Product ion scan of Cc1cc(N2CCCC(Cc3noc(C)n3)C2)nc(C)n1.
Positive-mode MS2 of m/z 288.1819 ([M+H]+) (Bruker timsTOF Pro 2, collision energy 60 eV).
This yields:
(107.061, 0.375) C6H7N2+,(108.069, 0.585) C6H8N2+,(136.088, 1.000) C7H10N3+,(150.104, 0.496) C8H12N3+,
(162.104, 0.420) C9H12N3+,(190.135, 0.433) C11H16N3+,(231.162, 0.231)
CCS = 168.9
